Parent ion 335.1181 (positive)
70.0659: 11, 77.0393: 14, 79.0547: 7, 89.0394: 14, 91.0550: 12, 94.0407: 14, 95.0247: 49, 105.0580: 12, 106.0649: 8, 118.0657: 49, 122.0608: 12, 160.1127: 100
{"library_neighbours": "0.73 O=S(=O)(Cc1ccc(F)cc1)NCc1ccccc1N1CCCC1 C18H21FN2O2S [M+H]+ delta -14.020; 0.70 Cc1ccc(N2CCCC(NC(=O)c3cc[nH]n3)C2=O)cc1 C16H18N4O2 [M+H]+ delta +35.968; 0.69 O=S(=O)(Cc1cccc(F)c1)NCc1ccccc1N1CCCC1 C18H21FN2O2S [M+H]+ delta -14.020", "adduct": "[M+H]+", "neutral_mass": "334.1100", "formula": "C15H18N4O3S", "fragments": "118.0657 C8H8N+, 95.0247 C4H3N2O+, 94.0407 C4H4N3+, 89.0394 C7H5+, 77.0393 C6H5+", "diagnostic_ions": "91.0550 = benzyl/tropylium; 77.0393 = phenyl; 70.0659 = pyrrolinium (proline/pyrrolidine immonium)", "smiles": "O=C(NCc1ccc(S(=O)(=O)N2CCCC2)cc1)c1cc[nH]n1", "instrument": "Bruker timsTOF Pro 2", "collision_energy": "60 eV", "ccs": "180.2"}
